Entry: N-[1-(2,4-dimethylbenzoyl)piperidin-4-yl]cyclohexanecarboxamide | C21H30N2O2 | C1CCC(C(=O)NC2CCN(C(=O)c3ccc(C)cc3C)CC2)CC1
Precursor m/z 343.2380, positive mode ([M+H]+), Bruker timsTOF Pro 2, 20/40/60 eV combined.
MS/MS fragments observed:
strong (>30%): 105.0702 [C8H9+] 133.0652 [C9H9O+]
medium (5-30%): 77.0389 [C6H5+] 79.0544 [C6H7+] 103.0544 [C8H7+] 343.2387 [C21H31N2O2+]
weak (<5%): 233.1650 [C14H21N2O+]
CCS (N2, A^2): 192.4
